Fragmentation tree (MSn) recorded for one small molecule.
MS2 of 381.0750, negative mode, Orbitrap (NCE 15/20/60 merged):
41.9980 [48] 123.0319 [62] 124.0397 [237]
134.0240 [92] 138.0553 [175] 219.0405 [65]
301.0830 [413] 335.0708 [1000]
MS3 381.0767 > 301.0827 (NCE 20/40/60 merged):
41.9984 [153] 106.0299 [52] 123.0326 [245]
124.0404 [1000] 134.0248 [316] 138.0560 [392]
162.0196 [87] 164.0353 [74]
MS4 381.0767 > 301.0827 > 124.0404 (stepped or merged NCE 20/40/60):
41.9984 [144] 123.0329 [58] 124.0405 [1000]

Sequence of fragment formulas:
C16H17N2O7S- -(CH4O2S)-> C15H13N2O5- -(C9H7NO3)-> C6H6NO2-
adduct	[M+HCOO]-
formula	C15H16N2O5S
smiles	CC1SC(C)C(=O)N(CC(=O)Nc2ccc3c(c2)OCO3)C1=O
